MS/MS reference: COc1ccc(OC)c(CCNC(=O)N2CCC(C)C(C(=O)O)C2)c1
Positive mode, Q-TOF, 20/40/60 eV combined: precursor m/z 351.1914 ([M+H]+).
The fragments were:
144.1028 100 C7H14NO2+
351.1919 78 C18H27N2O5+
98.0974 64 C6H12N+
165.0921 41 C10H13O2+
126.0924 39 C7H12NO+
150.0685 33 C9H10O2+
142.0873 32 C7H12NO2+
333.1818 26 C18H25N2O4+
135.0450 9 C8H7O2+
170.0821 8 C8H12NO3+
182.1187 8 C10H16NO2+
105.0709 4 C8H9+
79.0554 2 C6H7+
103.0550 2 C8H7+
